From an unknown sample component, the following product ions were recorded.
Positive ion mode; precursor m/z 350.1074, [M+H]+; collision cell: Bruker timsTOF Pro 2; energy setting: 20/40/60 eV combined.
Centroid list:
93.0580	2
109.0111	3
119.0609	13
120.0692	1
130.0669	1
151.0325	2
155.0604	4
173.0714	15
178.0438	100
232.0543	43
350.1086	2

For [M+H]+ the neutral molecule weighs 350.1074 - 1.0073 = 349.1001.
Accurate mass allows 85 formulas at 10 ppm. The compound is C18H15N5OS (+1.1 ppm, 14 rings plus double bonds).
The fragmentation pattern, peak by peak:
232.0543 C11H10N3OS+, loss of C7H6N2
178.0438 C8H8N3S+, loss of C10H8N2O
173.0714 C10H9N2O+, loss of C8H7N3S
155.0604 C10H7N2+, loss of C8H9N3OS
119.0609 C7H7N2+, loss of C11H9N3OS
All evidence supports C18H15N5OS with the connectivity N#Cc1ccccc1NC(=O)CCSc1nncn1-c1ccccc1.
